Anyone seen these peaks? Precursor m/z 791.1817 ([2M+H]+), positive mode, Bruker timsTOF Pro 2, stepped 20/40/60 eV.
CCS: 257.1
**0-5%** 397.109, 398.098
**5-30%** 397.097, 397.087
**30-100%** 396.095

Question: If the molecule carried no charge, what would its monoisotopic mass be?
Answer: 395.0875
Question: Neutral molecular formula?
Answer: C19H17N5OS2
Question: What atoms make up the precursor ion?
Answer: C38H35N10O2S4+
